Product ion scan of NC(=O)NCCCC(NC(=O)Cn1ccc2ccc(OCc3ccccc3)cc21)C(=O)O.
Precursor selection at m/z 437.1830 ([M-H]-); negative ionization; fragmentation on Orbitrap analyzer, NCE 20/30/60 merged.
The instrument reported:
over 30%: 131.082,144.044,394.175,132.044 | 5 to 30%: 131.037,174.087,303.120,437.182,41.998 | up to 5%: 350.186,259.131,346.126
